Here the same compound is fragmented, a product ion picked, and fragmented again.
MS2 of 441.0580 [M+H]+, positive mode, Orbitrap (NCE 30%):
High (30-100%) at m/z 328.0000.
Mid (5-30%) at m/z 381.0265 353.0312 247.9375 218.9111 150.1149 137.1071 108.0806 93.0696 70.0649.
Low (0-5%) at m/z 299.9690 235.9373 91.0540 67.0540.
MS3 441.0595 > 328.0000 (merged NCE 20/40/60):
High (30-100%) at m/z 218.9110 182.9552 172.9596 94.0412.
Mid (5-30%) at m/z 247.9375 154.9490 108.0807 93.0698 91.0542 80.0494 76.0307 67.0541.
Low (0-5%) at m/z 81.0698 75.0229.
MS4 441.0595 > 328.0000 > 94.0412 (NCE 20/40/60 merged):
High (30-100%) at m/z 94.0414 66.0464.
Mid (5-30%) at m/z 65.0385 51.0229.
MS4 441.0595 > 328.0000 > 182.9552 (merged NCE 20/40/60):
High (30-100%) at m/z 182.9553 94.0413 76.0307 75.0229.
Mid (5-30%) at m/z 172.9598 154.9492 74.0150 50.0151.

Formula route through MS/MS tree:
C17H22BrN4O3S+ -(C4H7N3O)-> C13H15BrNO2S+
Q: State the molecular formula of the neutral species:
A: C17H21BrN4O3S
Q: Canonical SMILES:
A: COCc1cn(C2CC3CCC(C2)N3S(=O)(=O)c2ccccc2Br)nn1
